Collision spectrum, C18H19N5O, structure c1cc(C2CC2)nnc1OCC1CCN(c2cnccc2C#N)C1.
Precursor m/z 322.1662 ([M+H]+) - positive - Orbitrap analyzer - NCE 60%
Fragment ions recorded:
m/z | intensité | attribution
55.0539 | 100 | C4H7+
67.0538 | 10 | C5H7+
115.0539 | 6 | 
121.0392 | 11 | C6H5N2O+
130.0396 | 59 | C7H4N3+
131.0599 | 8 | C8H7N2+
132.0552 | 33 | C7H6N3+
137.0705 | 17 | C7H9N2O+
144.0551 | 13 | C8H6N3+
145.0630 | 8 | C8H7N3+
145.0757 | 9 | C9H9N2+
157.0759 | 7 | C10H9N2+
158.0708 | 23 | C9H8N3+
159.0913 | 11 | C10H11N2+
168.0679 | 10 | C11H8N2+
169.0757 | 57 | C11H9N2+
170.0709 | 19 | C10H8N3+
171.0788 | 23 | C10H9N3+
184.0866 | 10 | C11H10N3+
186.1022 | 47 | C11H12N3+
